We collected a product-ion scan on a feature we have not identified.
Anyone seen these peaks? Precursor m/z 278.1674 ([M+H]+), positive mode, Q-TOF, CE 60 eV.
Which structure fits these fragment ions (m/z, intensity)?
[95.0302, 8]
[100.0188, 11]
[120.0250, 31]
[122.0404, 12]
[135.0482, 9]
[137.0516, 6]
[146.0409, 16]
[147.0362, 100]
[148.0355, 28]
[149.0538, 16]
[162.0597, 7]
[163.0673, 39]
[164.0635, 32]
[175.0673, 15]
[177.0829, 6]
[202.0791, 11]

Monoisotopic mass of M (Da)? 277.1590
Formula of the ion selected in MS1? C15H21FN3O+
Which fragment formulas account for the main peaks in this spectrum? 202.0791 C11H9FN3+; 164.0635 C8H7FN3+; 147.0362 C8H4FN2+
Based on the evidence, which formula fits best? C15H20FN3O
How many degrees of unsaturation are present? 7
Candidate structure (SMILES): CC(C)C(Nc1ncnc2ccc(F)cc12)C(C)(C)O
